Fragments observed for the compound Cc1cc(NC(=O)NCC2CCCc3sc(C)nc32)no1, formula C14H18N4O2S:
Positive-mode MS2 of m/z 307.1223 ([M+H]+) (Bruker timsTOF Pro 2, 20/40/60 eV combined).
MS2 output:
# >30%
125.036 166.069 [C9H12NS+] 183.096 [C9H15N2S+] 209.075 [C10H13N2OS+]
# 5-30%
69.992 81.070 91.054 97.011 [C5H5S+] 99.055 [C4H7N2O+] 154.069 [C8H12NS+] 185.092 307.123 [C14H19N4O2S+]
# <5%
83.023 [C3H3N2O+] 164.053 [C9H10NS+] 168.065 211.072
Ion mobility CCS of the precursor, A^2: 170.9
